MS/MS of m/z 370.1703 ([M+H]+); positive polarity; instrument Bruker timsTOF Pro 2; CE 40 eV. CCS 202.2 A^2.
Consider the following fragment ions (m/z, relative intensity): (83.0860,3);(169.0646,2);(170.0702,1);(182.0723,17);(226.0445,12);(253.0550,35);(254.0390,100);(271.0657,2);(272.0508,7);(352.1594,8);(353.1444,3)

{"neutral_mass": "369.1623", "formula": "C19H23N5OS", "name": "N-(1-amino-4-methylpentan-2-yl)-2-(1-phenyl-1H-pyrazol-4-yl)-1,3-thiazole-4-carboxamide", "smiles": "CC(C)CC(CN)NC(=O)c1csc(-c2cnn(-c3ccccc3)c2)n1"}
